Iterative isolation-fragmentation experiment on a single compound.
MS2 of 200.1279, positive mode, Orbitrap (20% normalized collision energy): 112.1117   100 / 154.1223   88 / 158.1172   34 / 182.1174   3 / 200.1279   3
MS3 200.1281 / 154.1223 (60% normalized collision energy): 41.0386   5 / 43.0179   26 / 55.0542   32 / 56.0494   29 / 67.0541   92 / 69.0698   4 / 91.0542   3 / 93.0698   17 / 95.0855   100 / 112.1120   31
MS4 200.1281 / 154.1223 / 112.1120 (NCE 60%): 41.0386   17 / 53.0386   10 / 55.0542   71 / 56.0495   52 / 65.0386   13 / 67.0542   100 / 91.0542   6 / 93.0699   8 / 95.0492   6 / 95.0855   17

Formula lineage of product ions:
C10H18NO3+, minus CH2O2 gives C9H16NO+, minus C2H2O gives C7H14N+
ADDUCT	[M+H]+
FORMULA	C10H17NO3
CLASS	Organic acids and derivatives > Carboxylic acids and derivatives
SMILES	C1(C)CCC(NC(C)=O)(C(=O)O)CC1
